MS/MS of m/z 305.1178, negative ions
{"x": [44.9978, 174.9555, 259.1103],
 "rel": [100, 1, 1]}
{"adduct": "[M+HCOO]-", "neutral_mass": "260.1195", "candidate_formulas": "C9H14F2N6O (-0.5 ppm), C11H20N2O3S (+0.5 ppm), C19H16O (-2.0 ppm), C14H16F4 (+3.0 ppm), C6H15F3N6O2 (-4.8 ppm); 9 CHNOPSFCl formulas within 5 ppm", "formula": "C11H20N2O3S", "smiles": "CS(=O)(=O)CC1CCCN(C(=O)NC2CC2)C1", "instrument": "Orbitrap ID-X", "collision_energy": "NCE 15"}
